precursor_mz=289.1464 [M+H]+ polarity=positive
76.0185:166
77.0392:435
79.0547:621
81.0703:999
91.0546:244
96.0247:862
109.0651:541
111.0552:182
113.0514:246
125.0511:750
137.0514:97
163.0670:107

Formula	C15H17FN4O
Rdbe	9
Smiles	Cc1nnc(C23CCCC2CN(c2ncccc2F)C3)o1
Instrument	Bruker timsTOF Pro 2
Collision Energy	60 eV
Ccs	161.4
